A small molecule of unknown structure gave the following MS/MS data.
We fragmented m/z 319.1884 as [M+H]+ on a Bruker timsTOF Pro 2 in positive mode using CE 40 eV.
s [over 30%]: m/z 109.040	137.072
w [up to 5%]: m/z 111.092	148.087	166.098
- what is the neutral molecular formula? C15H22N6O2
- SMILES: CCn1cc(C(=O)NCC2CCC(c3nc(C)n[nH]3)O2)c(C)n1
